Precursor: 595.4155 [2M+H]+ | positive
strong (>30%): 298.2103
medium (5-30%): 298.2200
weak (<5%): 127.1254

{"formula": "C15H27N3O3", "smiles": "O=C(NCCC1(O)CCOCC1)N1CCN2CCC1CC2", "instrument": "Bruker timsTOF Pro 2", "collision_energy": "40 eV", "ccs": "258.7"}
